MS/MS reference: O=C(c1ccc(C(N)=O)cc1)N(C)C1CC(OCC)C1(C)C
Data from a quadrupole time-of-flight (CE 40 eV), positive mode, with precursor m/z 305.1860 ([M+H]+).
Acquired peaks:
148.0400 ... 1000 C8H6NO2+; 120.0449 ... 187 C7H6NO+; 103.0184 ... 293 C7H3O+; 81.0707 ... 131 C6H9+; 79.0549 ... 61 C6H7+; 75.0236 ... 23 C6H3+
CCS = 175.8
